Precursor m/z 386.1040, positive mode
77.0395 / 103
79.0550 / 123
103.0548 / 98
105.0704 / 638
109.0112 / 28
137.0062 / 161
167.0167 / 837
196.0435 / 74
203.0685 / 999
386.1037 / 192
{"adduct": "[M+H]+", "formula": "C18H18F3NO3S", "groups": "amide, benzene ring, thiophene, trifluoromethyl", "smiles": "Cc1ccc(CNC(=O)c2cc3c(s2)CCOC3)c(OCC(F)(F)F)c1", "instrument": "Bruker timsTOF Pro 2", "collision_energy": "20/40/60 eV combined", "ccs": "188.9"}
